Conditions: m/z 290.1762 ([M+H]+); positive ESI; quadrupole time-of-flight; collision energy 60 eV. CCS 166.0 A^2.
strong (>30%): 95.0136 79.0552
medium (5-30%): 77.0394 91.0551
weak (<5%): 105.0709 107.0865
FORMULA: C17H23NO3
SMILES: CC1(C)CN(C(=O)c2ccco2)CC2(CC3CCC2C3)O1
